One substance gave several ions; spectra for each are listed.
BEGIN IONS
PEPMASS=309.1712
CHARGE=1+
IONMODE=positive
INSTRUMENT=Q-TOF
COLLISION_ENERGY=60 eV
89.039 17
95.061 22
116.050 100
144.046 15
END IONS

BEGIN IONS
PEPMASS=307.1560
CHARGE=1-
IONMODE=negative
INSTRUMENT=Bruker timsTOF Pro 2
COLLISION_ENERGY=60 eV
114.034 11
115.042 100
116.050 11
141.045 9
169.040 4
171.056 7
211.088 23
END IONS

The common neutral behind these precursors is 308.1639 from 309.1712 as [M+H]+, 308.1633 from 307.1560 as [M-H]-.
formula	C18H20N4O
fragments	from the [M-H]- precursor, 211.088 C13H11N2O-, 141.045 C9H5N2-, 116.050 C8H6N-, 115.042 C8H5N-, 114.034 C8H4N-
smiles	Cn1cc(CC2CCN(C(=O)c3cccc4[nH]ccc34)C2)cn1
